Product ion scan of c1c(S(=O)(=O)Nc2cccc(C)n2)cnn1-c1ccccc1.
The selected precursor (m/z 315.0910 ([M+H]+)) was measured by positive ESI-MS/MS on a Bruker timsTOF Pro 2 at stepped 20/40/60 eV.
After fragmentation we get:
(315.091, 100) (249.112, 7) (207.020, 22) (145.076, 7) (115.055, 7) (108.069, 46) (104.050, 21) (92.050, 3) (81.057, 20) (80.050, 26) (77.039, 4)
Ion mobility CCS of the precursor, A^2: 174.5
